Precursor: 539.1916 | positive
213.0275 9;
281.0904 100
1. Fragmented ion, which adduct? [2M+Na]+
2. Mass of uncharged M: 258.1004
3. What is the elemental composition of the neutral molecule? C14H14N2O3
4. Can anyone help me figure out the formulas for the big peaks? 281.0904 C14H14N2NaO3+, 213.0275 C9H6N2NaO3+
5. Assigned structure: O=C(OCC1CCC1)c1cnc2ccccn2c1=O
6. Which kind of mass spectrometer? Bruker timsTOF Pro 2
7. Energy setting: 20/40/60 eV combined
8. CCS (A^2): 237.8
